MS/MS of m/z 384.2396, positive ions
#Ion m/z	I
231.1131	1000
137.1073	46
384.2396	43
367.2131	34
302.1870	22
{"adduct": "[M+H]+", "neutral_mass": "383.2321", "formula": "C21H29N5O2", "fragments": "367.2131 C21H27N4O2+, 231.1131 C13H15N2O2+, 137.1073 C8H13N2+", "rdbe": "10", "smiles": "c1cn(C)c(C(NCc2cnn(C(C)(C)C)c2)c2cc(OC)cc(OC)c2)n1", "instrument": "Orbitrap ID-X", "collision_energy": "NCE 15"}
